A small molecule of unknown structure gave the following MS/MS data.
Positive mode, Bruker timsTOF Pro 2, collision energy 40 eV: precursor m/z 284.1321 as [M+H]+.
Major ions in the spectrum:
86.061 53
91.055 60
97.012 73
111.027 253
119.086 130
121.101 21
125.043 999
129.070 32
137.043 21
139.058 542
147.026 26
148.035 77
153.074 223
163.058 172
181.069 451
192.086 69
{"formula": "C14H21NO3S", "smiles": "Cc1cc(CCCC(=O)NCC(C)C(=O)O)c(C)s1"}
